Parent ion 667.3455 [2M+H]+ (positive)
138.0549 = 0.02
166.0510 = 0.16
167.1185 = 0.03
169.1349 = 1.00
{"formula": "C17H23N3O4", "precursor_ion": "C34H47N6O8+", "smiles": "Cc1cc(O)cc(=O)n1CC(=O)N1CCC2(CCN(C)C2=O)CC1", "name": "8-[2-(4-hydroxy-6-methyl-2-oxo-1,2-dihydropyridin-1-yl)acetyl]-2-methyl-2,8-diazaspiro[4.5]decan-1-one", "instrument": "Bruker timsTOF Pro 2", "collision_energy": "60 eV", "ccs": "259.0"}
